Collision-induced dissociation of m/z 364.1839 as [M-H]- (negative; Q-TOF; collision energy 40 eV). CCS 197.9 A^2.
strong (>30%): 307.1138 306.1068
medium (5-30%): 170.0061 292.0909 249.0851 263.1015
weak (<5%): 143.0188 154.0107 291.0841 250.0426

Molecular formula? C19H25F2N3O2
Which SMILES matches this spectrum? Cn1cc(C(=O)Nc2cc(F)c(OC(C)(C)C)c(F)c2)c(C(C)(C)C)n1
Give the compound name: N-[4-(tert-butoxy)-3,5-difluorophenyl]-3-tert-butyl-1-methyl-1H-pyrazole-4-carboxamide
